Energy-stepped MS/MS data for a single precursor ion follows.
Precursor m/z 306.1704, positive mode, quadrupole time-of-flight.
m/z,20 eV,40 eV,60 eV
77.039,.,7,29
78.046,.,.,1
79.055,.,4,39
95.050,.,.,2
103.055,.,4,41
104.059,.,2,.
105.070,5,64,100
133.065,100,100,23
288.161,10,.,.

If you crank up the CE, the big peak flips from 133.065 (C9H9O+) to 105.070 (C8H9+).
{"adduct": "[M+H]+", "formula": "C17H23NO4", "smiles": "Cc1ccc(C)c(C(=O)NCC(C(=O)O)C2CCOCC2)c1", "name": "3-[(2,5-dimethylphenyl)formamido]-2-(oxan-4-yl)propanoic acid"}
